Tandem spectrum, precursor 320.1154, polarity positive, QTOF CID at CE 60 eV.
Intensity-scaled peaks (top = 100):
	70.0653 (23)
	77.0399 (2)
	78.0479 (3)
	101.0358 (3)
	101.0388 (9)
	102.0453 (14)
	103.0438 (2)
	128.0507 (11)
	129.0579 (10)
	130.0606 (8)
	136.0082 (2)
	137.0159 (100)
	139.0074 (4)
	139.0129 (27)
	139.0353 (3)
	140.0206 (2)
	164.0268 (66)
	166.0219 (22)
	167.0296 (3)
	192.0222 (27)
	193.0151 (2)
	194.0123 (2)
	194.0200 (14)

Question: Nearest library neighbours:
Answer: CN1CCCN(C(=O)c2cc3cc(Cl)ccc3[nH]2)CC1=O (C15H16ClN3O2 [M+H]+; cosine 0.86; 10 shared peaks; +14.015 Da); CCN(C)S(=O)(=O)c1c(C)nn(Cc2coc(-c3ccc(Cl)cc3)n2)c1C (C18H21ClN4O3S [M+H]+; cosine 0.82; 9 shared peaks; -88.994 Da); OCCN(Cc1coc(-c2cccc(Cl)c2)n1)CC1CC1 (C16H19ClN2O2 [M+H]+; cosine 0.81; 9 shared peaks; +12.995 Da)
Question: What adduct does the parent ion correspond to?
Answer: [M+H]+
Question: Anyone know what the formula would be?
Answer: C16H18ClN3O2
Question: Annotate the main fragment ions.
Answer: 192.0222 C10H7ClNO+; 164.0268 C9H7ClN+; 70.0653 C4H8N+
Question: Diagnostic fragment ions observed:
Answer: 77.0399 = phenyl, 70.0653 = pyrrolinium (proline/pyrrolidine immonium)
Question: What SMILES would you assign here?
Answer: CNC(=O)C1CCCN1C(=O)c1[nH]c2ccc(C)cc2c1Cl
